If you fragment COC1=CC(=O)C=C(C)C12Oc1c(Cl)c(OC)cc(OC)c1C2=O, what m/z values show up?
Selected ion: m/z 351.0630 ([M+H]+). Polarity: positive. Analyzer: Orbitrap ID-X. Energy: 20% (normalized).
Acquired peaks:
strong (>30%): 351.0630 | medium (5-30%): 336.0398 | weak (<5%): 320.0448
